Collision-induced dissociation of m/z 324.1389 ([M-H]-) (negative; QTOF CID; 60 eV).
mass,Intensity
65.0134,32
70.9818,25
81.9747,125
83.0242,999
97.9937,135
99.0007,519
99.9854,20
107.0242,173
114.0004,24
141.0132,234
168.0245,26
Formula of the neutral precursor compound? C15H23N3O3S
Write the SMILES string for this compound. CC(=O)Nc1nc(C(=O)NC(CCO)C2CCCCC2)cs1
Give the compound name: N-(1-cyclohexyl-3-hydroxypropyl)-2-acetamido-1,3-thiazole-4-carboxamide
